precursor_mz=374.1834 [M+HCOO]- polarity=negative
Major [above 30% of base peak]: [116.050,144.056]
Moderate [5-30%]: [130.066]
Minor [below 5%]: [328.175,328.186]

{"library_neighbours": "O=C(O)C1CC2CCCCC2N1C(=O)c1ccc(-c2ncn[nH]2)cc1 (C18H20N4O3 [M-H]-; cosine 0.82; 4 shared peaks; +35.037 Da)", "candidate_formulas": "C17H23N5O2 (+0.1 ppm), C12H24ClN9 (+2.7 ppm), C11H25F2N5O4 (-6.9 ppm); 25 CHNOPSFCl formulas within 10 ppm", "formula": "C17H23N5O2", "groups": "urea, benzene ring", "smiles": "CC(NC(=O)NC(C)C1CCOC1)c1ccc(-n2ccnn2)cc1", "instrument": "Bruker timsTOF Pro 2", "collision_energy": "40 eV", "ccs": "197.6"}
